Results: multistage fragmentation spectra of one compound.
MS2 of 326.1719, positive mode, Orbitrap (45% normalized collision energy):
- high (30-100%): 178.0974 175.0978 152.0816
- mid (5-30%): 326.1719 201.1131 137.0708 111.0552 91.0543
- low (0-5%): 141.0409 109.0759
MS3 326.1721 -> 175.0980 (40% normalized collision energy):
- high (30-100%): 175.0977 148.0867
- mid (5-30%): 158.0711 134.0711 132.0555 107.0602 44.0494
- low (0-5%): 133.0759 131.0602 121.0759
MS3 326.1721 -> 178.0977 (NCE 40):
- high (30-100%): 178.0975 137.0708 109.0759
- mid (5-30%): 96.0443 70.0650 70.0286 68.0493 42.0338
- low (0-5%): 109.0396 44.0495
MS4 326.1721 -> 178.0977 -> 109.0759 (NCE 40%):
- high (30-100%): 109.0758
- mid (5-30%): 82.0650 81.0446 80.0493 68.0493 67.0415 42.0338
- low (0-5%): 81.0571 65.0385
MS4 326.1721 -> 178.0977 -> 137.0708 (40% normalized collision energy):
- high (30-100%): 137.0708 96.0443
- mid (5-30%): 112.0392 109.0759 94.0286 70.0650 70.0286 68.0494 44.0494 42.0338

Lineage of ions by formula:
C16H20N7O+ -(C7H9N3O)-> C9H11N4+
C16H20N7O+ -(C7H8N4)-> C9H12N3O+ -(C2H3N)-> C7H9N2O+
Q: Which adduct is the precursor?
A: [M+H]+
Q: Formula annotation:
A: C16H19N7O
Q: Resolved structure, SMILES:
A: c1(N2CCN(c3ncnc4cc(C)[nH]c34)CC2)cc(OC)ncn1
